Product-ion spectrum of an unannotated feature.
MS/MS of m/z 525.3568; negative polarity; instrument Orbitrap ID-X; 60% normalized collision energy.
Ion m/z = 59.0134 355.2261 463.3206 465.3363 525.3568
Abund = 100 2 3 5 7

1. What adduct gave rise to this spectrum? [M-H]-
2. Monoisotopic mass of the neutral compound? 526.3658
3. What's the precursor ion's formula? C33H49O5-
4. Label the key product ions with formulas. 465.3363 C31H45O3-, 59.0134 C2H3O2-
5. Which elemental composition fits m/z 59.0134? C2H3O2-
6. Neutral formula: C33H50O5
7. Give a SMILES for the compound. C12(C)CC=C3C(=CCC4C3(C)CCC(OC(C)=O)C4(C)C)C1(C)CC(O)C2C(CCC(=C)C(C)C)C(=O)O
8. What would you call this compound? dehydropachymic acid
